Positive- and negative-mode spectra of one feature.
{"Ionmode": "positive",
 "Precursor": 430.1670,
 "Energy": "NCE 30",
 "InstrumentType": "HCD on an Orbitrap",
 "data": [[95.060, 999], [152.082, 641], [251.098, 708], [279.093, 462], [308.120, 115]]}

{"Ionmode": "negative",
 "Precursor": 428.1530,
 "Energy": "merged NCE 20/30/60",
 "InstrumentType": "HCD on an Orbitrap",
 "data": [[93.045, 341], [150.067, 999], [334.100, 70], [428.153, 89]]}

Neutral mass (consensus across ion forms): 429.1597 from 430.1670 as [M+H]+; 429.1603 from 428.1530 as [M-H]-
1. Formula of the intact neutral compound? C24H20FN5O2
2. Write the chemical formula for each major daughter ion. from the [M+H]+ precursor, 308.120 C18H15FN3O+, 279.093 C17H12FN2O+, 251.098 C16H12FN2+, 152.082 C7H10N3O+, 95.060 C5H7N2+
3. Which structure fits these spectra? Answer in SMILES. c1ccc(NC(=O)CNC(=O)Cc2cn(-c3ccccc3)nc2-c2ccc(F)cc2)cn1
